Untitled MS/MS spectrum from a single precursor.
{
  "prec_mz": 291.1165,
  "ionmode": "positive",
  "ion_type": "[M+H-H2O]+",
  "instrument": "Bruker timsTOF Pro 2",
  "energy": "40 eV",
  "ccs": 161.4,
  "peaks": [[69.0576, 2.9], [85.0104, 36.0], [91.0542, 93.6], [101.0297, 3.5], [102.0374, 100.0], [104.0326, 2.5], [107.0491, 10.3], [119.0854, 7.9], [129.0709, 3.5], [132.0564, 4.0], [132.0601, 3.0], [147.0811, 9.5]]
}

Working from [M+H-H2O]+: M = 291.1165 + 17.0033 = 308.1198 Da.
Only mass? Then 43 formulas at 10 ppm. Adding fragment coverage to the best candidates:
C15H20N2O3S +1.1 ppm, 99%
C12H21FN2O4S -2.7 ppm, 99%
C9H21N6O2PS +4.4 ppm, 99%
Fragment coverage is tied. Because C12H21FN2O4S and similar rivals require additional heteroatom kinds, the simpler C15H20N2O3S is chosen (+1.1 ppm; RDBE 7).
With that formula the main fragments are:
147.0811 C10H11O+, loss of C5H8N2OS
107.0491 C7H7O+, loss of C8H12N2OS
102.0374 C4H8NS+, loss of C11H11NO2
91.0542 C7H7+, loss of C8H12N2O2S; benzyl/tropylium
85.0104 C4H5S+, loss of C11H14N2O2
Putative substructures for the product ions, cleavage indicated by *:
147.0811 *Cc1ccccc1OCC=C
91.0542 *Cc1ccccc1*
The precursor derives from 3-(1-oxo-1lambda4-thiolan-3-yl)-1-{[2-(prop-2-en-1-yloxy)phenyl]methyl}urea (C15H20N2O3S), SMILES C=CCOc1ccccc1CNC(=O)NC1CCS(=O)C1.
